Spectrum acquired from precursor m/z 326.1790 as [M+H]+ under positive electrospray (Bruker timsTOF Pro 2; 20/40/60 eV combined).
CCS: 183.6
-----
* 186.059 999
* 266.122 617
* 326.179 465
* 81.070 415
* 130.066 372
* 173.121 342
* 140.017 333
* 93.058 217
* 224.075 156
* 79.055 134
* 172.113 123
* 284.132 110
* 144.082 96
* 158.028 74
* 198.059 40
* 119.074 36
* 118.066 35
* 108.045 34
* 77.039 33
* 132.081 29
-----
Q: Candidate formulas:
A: C15H21F2N5O (+0.9 ppm), C17H27NO3S (+1.7 ppm), C14H28FNO4S (-1.8 ppm), C14H29Cl2N3O (+9.1 ppm); 26 CHNOPSFCl formulas within 10 ppm
Q: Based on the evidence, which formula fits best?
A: C17H27NO3S
Q: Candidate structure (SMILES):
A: CCS(=O)(=O)c1ccc(NC2CCC(OC(C)C)CC2)cc1
Q: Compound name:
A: 4-(ethanesulfonyl)-N-[4-(propan-2-yloxy)cyclohexyl]aniline
